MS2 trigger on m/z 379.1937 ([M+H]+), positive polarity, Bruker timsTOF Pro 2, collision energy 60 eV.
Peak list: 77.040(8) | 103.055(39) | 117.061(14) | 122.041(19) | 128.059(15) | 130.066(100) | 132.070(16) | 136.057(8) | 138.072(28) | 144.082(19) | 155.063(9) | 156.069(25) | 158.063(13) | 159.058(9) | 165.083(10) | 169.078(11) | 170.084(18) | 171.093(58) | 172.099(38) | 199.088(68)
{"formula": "C22H23FN4O", "groups": "amide, aniline nitrogen, benzene ring, piperazine, pyrazole, aryl fluoride", "smiles": "Cc1cc(C)n(-c2ccc(C(=O)N3CCN(c4ccccc4F)CC3)cc2)n1", "name": "1-[4-(3,5-dimethyl-1H-pyrazol-1-yl)benzoyl]-4-(2-fluorophenyl)piperazine"}
